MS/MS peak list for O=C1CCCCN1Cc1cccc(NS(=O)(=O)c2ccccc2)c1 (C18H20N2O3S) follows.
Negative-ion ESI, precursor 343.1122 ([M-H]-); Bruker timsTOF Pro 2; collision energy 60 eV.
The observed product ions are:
TALL [above 30% of base peak]:
98.0620 [C5H8NO-],203.1196 [C12H15N2O-]
MEDIUM [5-30%]:
77.0403 [C6H5-],93.0354 [C6H5O-],141.0013 [C6H5O2S-],179.0738,180.0828,181.0894,185.1084 [C12H13N2-],202.1106 [C12H14N2O-]
SHORT [below 5%]:
105.0595 [C7H7N-],201.1041 [C12H13N2O-]
CCS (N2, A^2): 181.4
